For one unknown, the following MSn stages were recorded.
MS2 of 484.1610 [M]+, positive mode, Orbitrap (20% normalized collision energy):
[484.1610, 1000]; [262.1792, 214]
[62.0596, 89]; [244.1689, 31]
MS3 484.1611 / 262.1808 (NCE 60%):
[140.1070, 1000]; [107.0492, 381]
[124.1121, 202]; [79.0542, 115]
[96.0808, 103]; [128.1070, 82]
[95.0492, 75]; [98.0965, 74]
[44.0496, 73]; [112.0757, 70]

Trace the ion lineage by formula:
C26H30NO4S2+, minus C10H6O2S2 gives C16H24NO2+
{"formula": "C26H30NO4S2+", "class": "Organoheterocyclic compounds > Quinuclidines", "smiles": "O=C(OC1C[N+]2(CCCOc3ccccc3)CCC1CC2)C(O)(c1cccs1)c1cccs1", "name": "Aclidinium"}
